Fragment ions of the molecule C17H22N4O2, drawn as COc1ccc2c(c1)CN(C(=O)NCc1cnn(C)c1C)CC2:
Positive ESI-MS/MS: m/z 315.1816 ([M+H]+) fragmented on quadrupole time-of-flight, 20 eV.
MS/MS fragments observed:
MZ: 97.0762 109.0764 152.0824 164.1074 190.0865 219.1134 315.1817
Height: 999 337 325 95 215 22 838
annotation: [C5H9N2+] [C6H9N2+] [C7H10N3O+] [C10H14NO+] [C11H12NO2+] [C12H15N2O2+] [C17H23N4O2+]
Collision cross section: 176.9
